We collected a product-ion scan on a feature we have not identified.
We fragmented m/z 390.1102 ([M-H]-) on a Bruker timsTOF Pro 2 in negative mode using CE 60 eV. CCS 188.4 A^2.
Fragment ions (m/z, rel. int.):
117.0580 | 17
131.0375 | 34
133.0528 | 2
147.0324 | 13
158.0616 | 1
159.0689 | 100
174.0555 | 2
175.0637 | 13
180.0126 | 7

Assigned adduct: [M-H]-. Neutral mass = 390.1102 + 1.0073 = 391.1175 Da.
Mass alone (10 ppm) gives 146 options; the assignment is C16H20F3N3O3S, error -0.7 ppm, RDBE 7.
Annotated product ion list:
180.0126 C8H6NO2S-, loss of C8H13F3N2O
159.0689 C10H9NO-, loss of C6H10F3N2O2S
131.0375 C8H5NO-, loss of C8H14F3N2O2S
Assign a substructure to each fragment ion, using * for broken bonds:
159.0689 *c1ccc2c(c1)CCCC(=O)N2
Matched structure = 7-{[4-(2,2,2-trifluoroethyl)piperazin-1-yl]sulfonyl}-2,3,4,5-tetrahydro-1H-1-benzazepin-2-one, C16H20F3N3O3S, O=C1CCCc2cc(S(=O)(=O)N3CCN(CC(F)(F)F)CC3)ccc2N1
